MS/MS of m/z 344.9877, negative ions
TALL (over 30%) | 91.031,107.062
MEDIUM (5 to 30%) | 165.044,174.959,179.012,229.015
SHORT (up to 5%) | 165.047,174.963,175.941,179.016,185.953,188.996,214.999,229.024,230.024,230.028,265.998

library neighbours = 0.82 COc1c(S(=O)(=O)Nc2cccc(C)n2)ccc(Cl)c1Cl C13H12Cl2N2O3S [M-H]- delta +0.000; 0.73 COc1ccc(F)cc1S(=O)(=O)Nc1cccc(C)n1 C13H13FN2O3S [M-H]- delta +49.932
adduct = [M-H]-
candidate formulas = C13H12Cl2N2O3S (+1.2 ppm), C19H7ClN2OS (-5.2 ppm), C9H16ClN2O4PS2 (-8.1 ppm); 142 CHNOPSFCl formulas within 10 ppm
formula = C13H12Cl2N2O3S
fragments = 174.963 C6H4ClO2S-, 107.062 C6H7N2-
smiles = COc1cc(Cl)c(S(=O)(=O)Nc2cccc(C)n2)cc1Cl
instrument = Bruker timsTOF Pro 2
collision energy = 60 eV
ccs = 171.3
